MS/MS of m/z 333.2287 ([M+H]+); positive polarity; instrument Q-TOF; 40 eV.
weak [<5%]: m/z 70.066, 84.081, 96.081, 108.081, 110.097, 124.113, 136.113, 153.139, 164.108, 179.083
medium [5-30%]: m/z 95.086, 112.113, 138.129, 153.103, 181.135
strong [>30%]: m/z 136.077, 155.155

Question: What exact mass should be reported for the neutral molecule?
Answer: 332.2212
Question: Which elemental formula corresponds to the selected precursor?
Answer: C18H29N4O2+
Question: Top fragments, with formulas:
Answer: 181.135 C10H17N2O+; 155.155 C9H19N2+; 153.103 C8H13N2O+; 138.129 C9H16N+; 136.113 C9H14N+; 136.077 C8H10NO+; 112.113 C7H14N+; 95.086 C7H11+
Question: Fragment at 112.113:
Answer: C7H14N+
Question: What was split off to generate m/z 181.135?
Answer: C8H12N2O
Question: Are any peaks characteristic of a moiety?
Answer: 70.066 = pyrrolinium (proline/pyrrolidine immonium)
Question: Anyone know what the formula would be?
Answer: C18H28N4O2
Question: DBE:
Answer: 7
Question: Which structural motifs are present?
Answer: tertiary amine; urea; pyridine; piperidine; pyrrolidine
Question: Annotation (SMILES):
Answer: Cc1ccc(CNC(=O)N2CCCC23CCN(C)CC3)c(=O)n1C
